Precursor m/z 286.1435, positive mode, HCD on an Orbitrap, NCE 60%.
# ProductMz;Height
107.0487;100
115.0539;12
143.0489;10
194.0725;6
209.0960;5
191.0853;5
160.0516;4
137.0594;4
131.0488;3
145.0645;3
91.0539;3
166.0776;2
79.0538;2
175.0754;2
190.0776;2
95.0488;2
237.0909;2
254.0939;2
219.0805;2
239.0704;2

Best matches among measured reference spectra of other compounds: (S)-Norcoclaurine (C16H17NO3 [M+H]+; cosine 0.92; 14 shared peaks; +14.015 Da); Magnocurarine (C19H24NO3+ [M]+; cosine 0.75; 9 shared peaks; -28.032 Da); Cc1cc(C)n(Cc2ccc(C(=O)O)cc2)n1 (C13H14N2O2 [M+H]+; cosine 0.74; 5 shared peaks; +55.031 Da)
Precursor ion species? [M+H]+
So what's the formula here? C17H19NO3
Which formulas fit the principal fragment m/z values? 143.0489 C10H7O+, 115.0539 C9H7+, 107.0487 C7H7O+
Suggested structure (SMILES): COc1cc2c(cc1O)C(Cc1ccc(O)cc1)NCC2
Can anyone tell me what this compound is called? Coclaurine
